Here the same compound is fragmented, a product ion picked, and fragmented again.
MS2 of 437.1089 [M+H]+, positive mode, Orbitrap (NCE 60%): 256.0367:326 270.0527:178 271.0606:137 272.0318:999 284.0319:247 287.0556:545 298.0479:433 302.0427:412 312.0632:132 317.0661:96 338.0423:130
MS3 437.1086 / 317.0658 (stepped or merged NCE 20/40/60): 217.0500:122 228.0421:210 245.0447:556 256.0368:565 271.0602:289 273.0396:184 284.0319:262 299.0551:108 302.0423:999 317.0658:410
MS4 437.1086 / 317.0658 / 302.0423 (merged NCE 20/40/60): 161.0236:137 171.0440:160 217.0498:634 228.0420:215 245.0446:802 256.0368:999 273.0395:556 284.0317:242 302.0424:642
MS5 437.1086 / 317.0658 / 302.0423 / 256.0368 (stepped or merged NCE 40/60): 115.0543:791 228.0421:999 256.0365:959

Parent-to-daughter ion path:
C20H21O11+, minus C4H8O4 gives C16H13O7+, minus CH3 gives C15H10O7+, minus CH2O2 gives C14H8O5+
1. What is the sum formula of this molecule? C20H20O11
2. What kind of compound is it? Benzopyrans / 1-benzopyrans
3. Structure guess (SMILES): Oc1c(C2OC(CO)C(O)C(O)C2O)c(O)cc2oc3c(OC)c(O)ccc3c(=O)c12
4. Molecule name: Irisxanthone
